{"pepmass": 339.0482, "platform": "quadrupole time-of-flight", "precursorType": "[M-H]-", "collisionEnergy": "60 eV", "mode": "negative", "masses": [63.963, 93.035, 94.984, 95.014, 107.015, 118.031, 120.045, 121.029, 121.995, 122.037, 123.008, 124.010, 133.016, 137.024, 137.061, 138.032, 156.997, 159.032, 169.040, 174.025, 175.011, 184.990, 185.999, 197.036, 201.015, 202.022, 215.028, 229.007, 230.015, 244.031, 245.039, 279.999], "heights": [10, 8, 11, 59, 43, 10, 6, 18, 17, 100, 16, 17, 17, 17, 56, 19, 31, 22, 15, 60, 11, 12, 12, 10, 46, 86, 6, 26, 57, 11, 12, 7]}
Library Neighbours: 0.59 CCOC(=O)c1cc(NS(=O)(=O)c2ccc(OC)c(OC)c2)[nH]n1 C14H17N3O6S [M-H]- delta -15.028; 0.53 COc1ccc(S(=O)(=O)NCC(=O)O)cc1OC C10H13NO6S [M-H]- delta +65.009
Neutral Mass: 340.0551
Candidate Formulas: C14H16N2O4S2 (+1.0 ppm), C14H20Cl2FO2P (-2.1 ppm), C7H13F5N6S2 (-2.5 ppm), C7H19ClFN4O4PS (+5.2 ppm), C17H9F5O2 (+9.4 ppm); 119 CHNOPSFCl formulas within 10 ppm
Formula: C14H16N2O4S2
Smiles: c1c(S(=O)(=O)Nc2ccc(SC)nc2)ccc(OC)c1OC
